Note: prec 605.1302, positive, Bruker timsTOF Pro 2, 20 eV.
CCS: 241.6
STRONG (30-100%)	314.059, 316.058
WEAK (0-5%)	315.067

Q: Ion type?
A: [2M+Na]+
Q: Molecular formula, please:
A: C12H18ClNO3S
Q: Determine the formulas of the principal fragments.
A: 314.059 C12H18ClNNaO3S+
